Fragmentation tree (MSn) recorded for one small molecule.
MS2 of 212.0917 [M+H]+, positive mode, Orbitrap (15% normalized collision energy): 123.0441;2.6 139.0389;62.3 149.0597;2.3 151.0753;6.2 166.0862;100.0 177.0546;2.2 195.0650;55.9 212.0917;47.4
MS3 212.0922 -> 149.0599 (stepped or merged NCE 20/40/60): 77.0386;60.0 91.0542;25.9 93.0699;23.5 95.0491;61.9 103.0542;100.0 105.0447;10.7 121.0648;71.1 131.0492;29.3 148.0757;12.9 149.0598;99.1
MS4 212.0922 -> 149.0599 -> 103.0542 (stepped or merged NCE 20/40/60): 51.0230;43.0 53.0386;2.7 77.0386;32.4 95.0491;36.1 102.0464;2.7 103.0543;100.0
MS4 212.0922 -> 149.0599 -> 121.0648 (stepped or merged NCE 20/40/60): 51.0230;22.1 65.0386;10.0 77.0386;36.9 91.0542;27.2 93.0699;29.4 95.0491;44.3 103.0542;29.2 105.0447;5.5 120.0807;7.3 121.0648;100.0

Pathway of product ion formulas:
C10H14NO4+ -(CH5NO2)-> C9H9O2+ -(CH2O2)-> C8H7+
C10H14NO4+ -(CH5NO2)-> C9H9O2+ -(CO)-> C8H9O+
Formula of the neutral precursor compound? C10H13NO4. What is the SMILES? CC(N)(Cc1ccc(O)c(O)c1)C(=O)O. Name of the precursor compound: methyldopa.
